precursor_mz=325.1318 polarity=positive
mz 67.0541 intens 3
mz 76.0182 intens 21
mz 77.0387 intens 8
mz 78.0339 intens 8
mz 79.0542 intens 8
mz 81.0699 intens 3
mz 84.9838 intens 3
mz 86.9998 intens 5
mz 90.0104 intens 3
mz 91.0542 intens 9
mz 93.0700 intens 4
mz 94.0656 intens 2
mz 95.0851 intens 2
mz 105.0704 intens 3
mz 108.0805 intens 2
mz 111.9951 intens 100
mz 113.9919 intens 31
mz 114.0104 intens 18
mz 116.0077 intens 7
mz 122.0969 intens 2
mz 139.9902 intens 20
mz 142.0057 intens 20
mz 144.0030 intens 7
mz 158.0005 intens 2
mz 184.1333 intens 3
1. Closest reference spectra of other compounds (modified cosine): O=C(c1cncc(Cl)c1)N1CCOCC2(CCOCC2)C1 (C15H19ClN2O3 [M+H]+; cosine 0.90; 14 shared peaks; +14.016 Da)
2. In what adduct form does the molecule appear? [M+H]+
3. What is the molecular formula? C16H21ClN2O3
4. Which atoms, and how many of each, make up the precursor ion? C16H22ClN2O3+
5. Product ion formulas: 139.9902 C6H3ClNO+; 111.9951 C5H3ClN+; 76.0182 C5H2N+
6. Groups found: amide, alcohol, pyridine, piperidine, aryl chloride
7. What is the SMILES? O=C(c1cncc(Cl)c1)N1CC2(CCOCC2)CCC1CO
8. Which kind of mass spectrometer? Bruker timsTOF Pro 2
9. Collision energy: 60 eV
10. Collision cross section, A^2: 180.4
